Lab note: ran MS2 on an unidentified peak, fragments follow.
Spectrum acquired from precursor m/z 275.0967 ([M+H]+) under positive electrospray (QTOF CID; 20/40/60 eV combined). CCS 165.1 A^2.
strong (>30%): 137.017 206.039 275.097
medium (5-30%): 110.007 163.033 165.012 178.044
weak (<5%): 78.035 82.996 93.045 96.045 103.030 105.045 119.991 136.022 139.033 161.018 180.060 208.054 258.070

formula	C13H14N4OS
smiles	Cc1nc(N)c2c(C)c(C(=O)N3CC=CC3)sc2n1
